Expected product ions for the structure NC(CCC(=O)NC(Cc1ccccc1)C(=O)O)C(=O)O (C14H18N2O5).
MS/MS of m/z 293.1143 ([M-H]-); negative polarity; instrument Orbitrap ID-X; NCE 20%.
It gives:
128.0349:100[C5H6NO3-] 164.0712:45[C9H10NO2-] 275.1029:26[C14H15N2O4-] 127.0508:19[C5H7N2O2-] 257.0922:17[C14H13N2O3-] 293.1143:8[C14H17N2O5-]
